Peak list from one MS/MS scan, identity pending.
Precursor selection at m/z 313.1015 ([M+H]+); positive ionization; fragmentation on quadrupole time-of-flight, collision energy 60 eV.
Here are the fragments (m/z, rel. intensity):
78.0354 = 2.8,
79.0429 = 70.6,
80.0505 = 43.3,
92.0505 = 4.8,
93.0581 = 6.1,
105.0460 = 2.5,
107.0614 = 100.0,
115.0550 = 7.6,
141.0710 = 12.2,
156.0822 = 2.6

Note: [M+H]+ assumed; M = 313.1015 - 1.0073 = 312.0942 Da.
formula_candidates=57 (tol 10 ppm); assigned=C17H16N2O2S; error=+3.1 ppm; rdbe=11
Reading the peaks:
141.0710 C11H9+, loss of C6H8N2O2S
107.0614 C6H7N2+, loss of C11H10O2S
93.0581 C6H7N+, loss of C11H10NO2S
92.0505 C6H6N+, loss of C11H11NO2S
80.0505 C5H6N+, loss of C12H11NO2S
79.0429 C5H5N+, loss of C12H12NO2S
Annotated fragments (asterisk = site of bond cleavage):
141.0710 *c1ccc2cc(C)ccc2c1
107.0614 *NCc1cccnc1
93.0581 *Cc1cccnc1
92.0505 *Cc1cccnc1
Solution: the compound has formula C17H16N2O2S and SMILES Cc1ccc2cc(S(=O)(=O)NCc3cccnc3)ccc2c1.
